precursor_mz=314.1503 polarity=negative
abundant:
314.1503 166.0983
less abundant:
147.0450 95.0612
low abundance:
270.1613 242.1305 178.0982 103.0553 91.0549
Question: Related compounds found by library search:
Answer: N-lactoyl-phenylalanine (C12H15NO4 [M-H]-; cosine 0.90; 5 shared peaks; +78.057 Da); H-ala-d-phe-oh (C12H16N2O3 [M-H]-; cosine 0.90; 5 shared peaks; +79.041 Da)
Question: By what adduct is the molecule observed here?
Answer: [M-H]-
Question: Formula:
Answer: C17H21N3O3
Question: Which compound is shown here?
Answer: 2-[N-ethyl-1-(1-ethyl-1H-pyrazol-4-yl)formamido]-3-phenylpropanoic acid
Question: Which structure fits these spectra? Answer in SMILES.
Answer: CCN(C(=O)c1cnn(CC)c1)C(Cc1ccccc1)C(=O)O
Question: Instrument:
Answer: Bruker timsTOF Pro 2
Question: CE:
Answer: 20 eV
Question: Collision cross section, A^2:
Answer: 245.5
